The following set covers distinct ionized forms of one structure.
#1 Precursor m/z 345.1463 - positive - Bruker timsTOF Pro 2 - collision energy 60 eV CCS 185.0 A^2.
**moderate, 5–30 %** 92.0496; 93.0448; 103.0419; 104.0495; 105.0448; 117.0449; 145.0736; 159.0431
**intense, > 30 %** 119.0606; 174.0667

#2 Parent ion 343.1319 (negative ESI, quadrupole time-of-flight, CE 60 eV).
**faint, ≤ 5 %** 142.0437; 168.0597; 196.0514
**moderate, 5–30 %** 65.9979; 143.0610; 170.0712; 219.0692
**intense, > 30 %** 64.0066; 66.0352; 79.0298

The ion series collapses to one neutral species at 344.1390 from 345.1463 as [M+H]+; 344.1392 from 343.1319 as [M-H]-.
Which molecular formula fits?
C19H16N6O
Fragmentation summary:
from the [M+H]+ precursor, 174.0667 C9H8N3O+, 117.0449 C7H5N2+, 93.0448 C5H5N2+
Compound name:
1-methyl-N-(2-phenylpyrimidin-5-yl)-5-(1H-pyrrol-1-yl)-1H-pyrazole-4-carboxamide
In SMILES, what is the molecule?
Cn1ncc(C(=O)Nc2cnc(-c3ccccc3)nc2)c1-n1cccc1
